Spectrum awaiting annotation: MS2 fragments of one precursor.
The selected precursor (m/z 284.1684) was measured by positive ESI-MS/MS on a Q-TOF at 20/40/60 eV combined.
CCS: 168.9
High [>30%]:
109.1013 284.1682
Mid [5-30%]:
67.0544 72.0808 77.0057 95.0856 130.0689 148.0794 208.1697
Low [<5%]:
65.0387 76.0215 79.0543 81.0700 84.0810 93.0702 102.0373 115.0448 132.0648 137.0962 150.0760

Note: [M+H]+ assumed; M = 284.1684 - 1.0073 = 283.1611 Da.
12 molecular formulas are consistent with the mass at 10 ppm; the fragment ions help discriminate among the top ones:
C15H25NO2S +1.8 ppm, 98%
C10H20F3N5O -3.1 ppm, 56%
C8H22FN7OS +7.3 ppm, 96%
C15H22FNO3 +9.7 ppm, 60%
Most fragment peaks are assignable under C15H25NO2S, so it is kept (+1.8 ppm, RDBE 4).
Product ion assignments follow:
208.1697 C13H22NO+, loss of C2H4OS
148.0794 C6H14NOS+, loss of C9H12O
130.0689 C6H12NS+, loss of C9H14O2
109.1013 C8H13+, loss of C7H13NO2S
102.0373 C4H8NS+, loss of C11H18O2
95.0856 C7H11+, loss of C8H15NO2S
77.0057 C2H5OS+, loss of C13H21NO
72.0808 C4H10N+, loss of C11H16O2S
67.0544 C5H7+, loss of C10H19NO2S
Putative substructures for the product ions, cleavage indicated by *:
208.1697 *N(CC(*)(C)C)C(=O)CC1CC2CCC1C2
148.0794 *N1CCS(=O)C(C)(C)C1
109.1013 *CC1CC2CCC1C2
95.0856 *C1CC2CCC1C2
Spectrum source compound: CC1(C)CN(C(=O)CC2CC3CCC2C3)CCS1=O, C15H25NO2S.
